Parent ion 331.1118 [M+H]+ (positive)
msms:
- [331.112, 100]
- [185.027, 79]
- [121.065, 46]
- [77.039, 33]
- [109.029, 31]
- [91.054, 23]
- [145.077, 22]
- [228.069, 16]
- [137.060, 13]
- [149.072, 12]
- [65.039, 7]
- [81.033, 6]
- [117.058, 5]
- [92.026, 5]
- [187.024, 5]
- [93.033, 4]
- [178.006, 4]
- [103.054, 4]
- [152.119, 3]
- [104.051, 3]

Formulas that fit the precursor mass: C17H18N2O3S (+2.2 ppm), C15H20FO5P (+3.9 ppm), C11H21Cl2FN4O2 (+5.9 ppm), C17H18F4S (-6.1 ppm), C9H17ClF2N6O3 (+8.0 ppm); 74 CHNOPSFCl formulas within 10 ppm. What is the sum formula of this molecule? C17H18N2O3S. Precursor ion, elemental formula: C17H19N2O3S+. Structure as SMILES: CCOc1ccc(S(=O)(=O)N2CCN=C2c2ccccc2)cc1. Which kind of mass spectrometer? Bruker timsTOF Pro 2. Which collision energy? 20/40/60 eV combined. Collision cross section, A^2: 173.6.
